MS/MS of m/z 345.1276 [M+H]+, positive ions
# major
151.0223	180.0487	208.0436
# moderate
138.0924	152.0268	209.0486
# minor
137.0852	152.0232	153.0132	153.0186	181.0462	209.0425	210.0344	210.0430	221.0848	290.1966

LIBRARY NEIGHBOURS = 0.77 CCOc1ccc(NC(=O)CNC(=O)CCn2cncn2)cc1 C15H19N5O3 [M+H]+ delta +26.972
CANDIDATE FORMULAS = C13H23F2O6P (+0.8 ppm), C18H20N2O3S (+2.5 ppm), C15H22Cl2N4O (+9.5 ppm); 81 CHNOPSFCl formulas within 10 ppm
FORMULA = C18H20N2O3S
FRAGMENTS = 208.0436 C10H10NO2S+, 180.0487 C9H10NOS+, 151.0223 C8H7OS+, 138.0924 C8H12NO+
NAME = 2-({4H,5H,6H-cyclopenta[b]thiophen-2-yl}formamido)-N-(2-methoxy-5-methylphenyl)acetamide
SMILES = COc1ccc(C)cc1NC(=O)CNC(=O)c1cc2c(s1)CCC2
INSTRUMENT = Bruker timsTOF Pro 2
COLLISION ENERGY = 20 eV
CCS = 265.6
